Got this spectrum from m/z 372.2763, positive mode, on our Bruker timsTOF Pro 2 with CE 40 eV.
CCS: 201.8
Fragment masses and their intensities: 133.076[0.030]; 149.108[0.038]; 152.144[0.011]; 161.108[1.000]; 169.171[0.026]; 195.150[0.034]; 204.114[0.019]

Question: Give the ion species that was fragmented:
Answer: [M+H]+
Question: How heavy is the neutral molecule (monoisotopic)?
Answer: 371.2685
Question: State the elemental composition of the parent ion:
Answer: C21H34N5O+
Question: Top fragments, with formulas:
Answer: 195.150 C11H19N2O+; 161.108 C10H13N2+; 149.108 C9H13N2+
Question: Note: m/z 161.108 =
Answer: C10H13N2+
Question: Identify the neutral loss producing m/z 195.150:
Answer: C10H15N3
Question: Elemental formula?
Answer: C21H33N5O
Question: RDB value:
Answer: 8
Question: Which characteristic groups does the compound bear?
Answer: tertiary amine; urea; pyridine; pyrrolidine
Question: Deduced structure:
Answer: O=C(NCc1ccc(N2CCCC2)nc1)NC1CCN(CC2CCCC2)C1
